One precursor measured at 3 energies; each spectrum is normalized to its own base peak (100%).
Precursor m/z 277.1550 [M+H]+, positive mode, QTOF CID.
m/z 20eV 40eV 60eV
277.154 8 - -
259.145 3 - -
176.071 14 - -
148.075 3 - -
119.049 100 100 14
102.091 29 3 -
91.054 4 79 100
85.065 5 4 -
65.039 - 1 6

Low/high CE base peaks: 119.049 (C8H7O+) / 91.054 (C7H7+).
Formula	C15H20N2O3
Smiles	Cc1ccccc1C(=O)NCC(=O)NC1CCCOC1
